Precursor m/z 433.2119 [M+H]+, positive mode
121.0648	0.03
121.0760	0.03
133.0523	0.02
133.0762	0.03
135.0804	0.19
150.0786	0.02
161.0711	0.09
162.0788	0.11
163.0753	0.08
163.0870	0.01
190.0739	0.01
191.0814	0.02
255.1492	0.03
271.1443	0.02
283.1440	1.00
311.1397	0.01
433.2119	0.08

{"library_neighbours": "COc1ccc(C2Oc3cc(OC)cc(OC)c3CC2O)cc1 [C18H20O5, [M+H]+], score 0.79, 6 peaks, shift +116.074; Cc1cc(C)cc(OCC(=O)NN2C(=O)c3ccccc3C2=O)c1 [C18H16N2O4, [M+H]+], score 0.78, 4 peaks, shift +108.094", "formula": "C26H28N2O4", "smiles": "Cc1cccc(C)c1OCC(=O)Nc1cccc(NC(=O)COc2c(C)cccc2C)c1", "instrument": "Orbitrap ID-X", "collision_energy": "NCE 20%"}
